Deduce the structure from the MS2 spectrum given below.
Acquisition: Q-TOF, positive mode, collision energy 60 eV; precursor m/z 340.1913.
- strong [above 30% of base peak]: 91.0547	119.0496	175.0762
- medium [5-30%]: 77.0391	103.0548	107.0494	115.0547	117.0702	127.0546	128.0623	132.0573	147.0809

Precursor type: [M+H]+. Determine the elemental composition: C21H25NO3. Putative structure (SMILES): CC(C)(C)c1ccc(O)c(NC(=O)c2cccc(C3CCOC3)c2)c1.
